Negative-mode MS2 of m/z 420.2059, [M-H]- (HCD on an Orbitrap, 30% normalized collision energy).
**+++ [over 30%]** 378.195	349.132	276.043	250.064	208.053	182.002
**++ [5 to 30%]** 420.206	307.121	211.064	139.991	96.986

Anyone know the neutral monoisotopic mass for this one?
421.2148
Anyone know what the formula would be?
C20H31N5O3S
What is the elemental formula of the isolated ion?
C20H30N5O3S-
Identify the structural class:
Organonitrogen compounds / N-arylamides
Identified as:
N-BUTYL-1-[4-ACETAMIDO-5-(PYRROLIDINE-1-CARBONYL)-1,3-THIAZOL-2-YL]PIPERIDINE-4-CARBOXAMIDE
Inferred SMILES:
CCCCNC(=O)C1CCN(c2nc(NC(C)=O)c(C(=O)N3CCCC3)s2)CC1
